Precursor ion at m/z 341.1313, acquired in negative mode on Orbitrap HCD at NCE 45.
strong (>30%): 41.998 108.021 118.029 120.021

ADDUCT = [M-H]-
FORMULA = C19H22N2O2S
NAME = 4-(cyclopentyloxy)-N'-[(5-ethyl-2-thienyl)methylene]benzohydrazide
SMILES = CCc1ccc(C=NNC(=O)c2ccc(OC3CCCC3)cc2)s1
